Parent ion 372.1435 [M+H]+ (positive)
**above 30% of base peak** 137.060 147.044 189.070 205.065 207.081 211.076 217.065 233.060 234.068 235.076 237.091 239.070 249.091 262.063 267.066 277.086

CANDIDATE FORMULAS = C15H22ClN5O4 (+0.5 ppm), C20H21NO6 (-1.8 ppm), C16H18ClN9 (-3.1 ppm), C9H22F4N5O4P (+4.5 ppm); 44 CHNOPSFCl formulas within 5 ppm
FORMULA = C20H21NO6
FRAGMENTS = 249.091 C17H13O2+; 234.068 C16H10O2+; 205.065 C15H9O+; 147.044 C9H7O2+; 137.060 C8H9O2+
CLASS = Organoheterocyclic compounds / Tetrahydroisoquinolines
SMILES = COc1cc2c(cc1O)C1(Cc3ccc4c(c3C1O)OCO4)[N+](C)([O-])CC2
NAME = Fumaritine N-oxide
MAIN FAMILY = Papaveraceae
INSTRUMENT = Orbitrap ID-X
COLLISION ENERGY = 60% (normalized)
